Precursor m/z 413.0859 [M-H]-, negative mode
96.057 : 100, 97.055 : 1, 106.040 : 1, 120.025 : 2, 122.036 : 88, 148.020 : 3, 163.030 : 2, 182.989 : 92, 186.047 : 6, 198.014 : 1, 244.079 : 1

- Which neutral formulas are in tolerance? C17H20ClFN4O3S (+0.7 ppm), C26H11FN4O (+3.6 ppm), C13H19F5O9 (-4.2 ppm), C16H15N8O4P (-5.3 ppm); 256 CHNOPSFCl formulas within 10 ppm
- Provide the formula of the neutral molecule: C17H20ClFN4O3S
- Fragment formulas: 122.036 C5H4N3O-; 96.057 C4H6N3-
- The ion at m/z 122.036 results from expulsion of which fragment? C12H15ClFNO2S
- SMILES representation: Cc1cc(NC(=O)CN(C)c2ccc(F)c(Cl)c2)n(C2CCS(=O)(=O)C2)n1
- Which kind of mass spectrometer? Bruker timsTOF Pro 2
- Energy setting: 60 eV
- CCS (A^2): 193.6
